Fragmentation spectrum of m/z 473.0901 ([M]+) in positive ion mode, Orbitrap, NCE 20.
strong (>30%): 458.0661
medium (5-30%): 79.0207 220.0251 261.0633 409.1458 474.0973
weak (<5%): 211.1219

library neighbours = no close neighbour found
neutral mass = 473.0902
formula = C22H23N3O3S3
class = Benzenoids > Benzene and substituted derivatives > Benzenesulfonamides
smiles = CC(=O)NS(=O)(=O)c1ccc(N=c2ssc3c2-c2cc(C)ccc2N(C)C3(C)C)cc1
